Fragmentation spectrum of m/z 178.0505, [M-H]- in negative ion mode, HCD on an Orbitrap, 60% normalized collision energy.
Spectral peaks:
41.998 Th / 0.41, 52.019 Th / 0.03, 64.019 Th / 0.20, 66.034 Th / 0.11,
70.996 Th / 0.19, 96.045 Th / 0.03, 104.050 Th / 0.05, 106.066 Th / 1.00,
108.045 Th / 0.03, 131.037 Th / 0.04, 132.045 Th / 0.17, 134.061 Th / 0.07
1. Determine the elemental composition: C9H9NO3
2. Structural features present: carboxylic acid; pyridine
3. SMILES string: O=C(O)c1cc(C2CC2)[nH]c(=O)c1
